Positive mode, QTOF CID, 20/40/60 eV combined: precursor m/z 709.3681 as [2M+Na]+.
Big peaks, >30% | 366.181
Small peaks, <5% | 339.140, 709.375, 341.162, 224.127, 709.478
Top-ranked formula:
C19H25N3O3
Structure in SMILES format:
CCOC1CC(O)C12CCN(C(=O)Cc1cn3ccccc3n1)CC2
